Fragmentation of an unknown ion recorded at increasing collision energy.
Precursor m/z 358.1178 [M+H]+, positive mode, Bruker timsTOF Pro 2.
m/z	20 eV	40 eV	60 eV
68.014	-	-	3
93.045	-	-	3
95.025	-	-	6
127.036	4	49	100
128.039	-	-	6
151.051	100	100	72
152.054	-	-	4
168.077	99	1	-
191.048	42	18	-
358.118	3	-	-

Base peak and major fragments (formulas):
191.048 C9H7F4+; 168.077 C7H10N3O2+; 151.051 C7H7N2O2+
Deduce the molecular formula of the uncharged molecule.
C16H15F4N3O2
SMILES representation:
C(F)(F)(F)CC(NC(=O)c1cc2n(n1)CCCO2)c1ccc(F)cc1
Name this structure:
N-[3,3,3-trifluoro-1-(4-fluorophenyl)propyl]-5H,6H,7H-pyrazolo[3,2-b][1,3]oxazine-2-carboxamide
